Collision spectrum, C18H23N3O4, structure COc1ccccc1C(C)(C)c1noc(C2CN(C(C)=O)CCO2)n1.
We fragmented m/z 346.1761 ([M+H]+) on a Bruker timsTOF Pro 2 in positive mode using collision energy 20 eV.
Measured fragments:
86.0608	0.07 "C4H8NO+"
121.0654	0.09
128.0710	0.05 "C6H10NO2+"
149.0966	0.85 "C10H13O+"
164.1075	0.08
174.0919	1.00
191.1182	0.19 "C11H15N2O+"
219.1131	0.03 "C12H15N2O2+"
238.1187	0.05 "C11H16N3O3+"
261.1241	0.43 "C14H17N2O3+"
346.1772	0.48 "C18H24N3O4+"
